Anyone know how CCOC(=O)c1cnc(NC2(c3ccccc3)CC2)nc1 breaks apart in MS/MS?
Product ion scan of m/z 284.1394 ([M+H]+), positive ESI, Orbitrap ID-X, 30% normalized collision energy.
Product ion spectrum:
72.081 / 2
97.040 / 2 [C4H5N2O+]
104.050 / 3 [C7H6N+]
115.054 / 9 [C9H7+]
117.070 / 100 [C9H9+]
140.046 / 29 [C5H6N3O2+]
153.066 / 27 [C7H9N2O2+]
168.077 / 26 [C7H10N3O2+]
178.062 / 9 [C8H8N3O2+]
181.098 / 13
206.093 / 3 [C10H12N3O2+]
215.082 / 3
238.098 / 2 [C14H12N3O+]
239.082 / 5 [C14H11N2O2+]
256.109 / 72 [C14H14N3O2+]
284.140 / 49 [C16H18N3O2+]
